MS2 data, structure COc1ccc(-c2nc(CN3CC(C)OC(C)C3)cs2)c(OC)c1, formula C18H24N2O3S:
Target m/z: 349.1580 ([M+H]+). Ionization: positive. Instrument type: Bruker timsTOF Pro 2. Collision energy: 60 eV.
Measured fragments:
# major (> 30 %)
70.995	133.053	137.060 [C8H9O2+]	149.048	164.071
# moderate (5–30 %)
79.054 [C6H7+]	121.053	148.088	149.071	163.068	176.017 [C9H6NOS+]	190.087	191.040 [C10H9NOS+]	192.114	219.035 [C11H9NO2S+]	234.060 [C12H12NO2S+]
CCS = 185.8
